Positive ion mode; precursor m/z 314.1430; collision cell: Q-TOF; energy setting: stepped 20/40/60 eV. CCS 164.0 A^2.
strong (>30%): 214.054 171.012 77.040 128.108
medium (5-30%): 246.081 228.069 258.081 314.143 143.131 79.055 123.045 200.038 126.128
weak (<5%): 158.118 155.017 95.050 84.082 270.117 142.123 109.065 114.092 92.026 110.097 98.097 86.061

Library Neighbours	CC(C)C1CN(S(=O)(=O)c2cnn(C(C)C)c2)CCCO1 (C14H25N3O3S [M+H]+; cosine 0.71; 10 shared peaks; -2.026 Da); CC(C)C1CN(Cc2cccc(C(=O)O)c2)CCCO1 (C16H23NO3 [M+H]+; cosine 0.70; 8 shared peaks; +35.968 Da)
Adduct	[M+H]+
Candidate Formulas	C15H23NO4S (+3.0 ppm), C11H22F2N3O3P (-3.1 ppm), C10H21F2N5O2S (-8.6 ppm); 30 CHNOPSFCl formulas within 10 ppm
Formula	C15H23NO4S
Precursor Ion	C15H24NO4S+
Smiles	COc1ccccc1S(=O)(=O)N1CCCOC(C(C)C)C1
